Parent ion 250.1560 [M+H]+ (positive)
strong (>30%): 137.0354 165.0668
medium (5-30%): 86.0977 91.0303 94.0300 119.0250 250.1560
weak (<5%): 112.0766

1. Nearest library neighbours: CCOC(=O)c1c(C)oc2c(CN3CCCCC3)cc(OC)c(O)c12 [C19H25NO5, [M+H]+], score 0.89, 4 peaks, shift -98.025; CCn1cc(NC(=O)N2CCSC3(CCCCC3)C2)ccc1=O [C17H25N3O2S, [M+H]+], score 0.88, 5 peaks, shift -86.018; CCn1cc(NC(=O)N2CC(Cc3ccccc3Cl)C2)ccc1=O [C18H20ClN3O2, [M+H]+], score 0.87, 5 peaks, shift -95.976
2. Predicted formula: C13H19N3O2
3. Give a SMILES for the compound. CCOc1cccc(NC(=O)N(CC)C2CC2)n1
4. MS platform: Bruker timsTOF Pro 2
5. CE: stepped 20/40/60 eV
6. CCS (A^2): 157.9
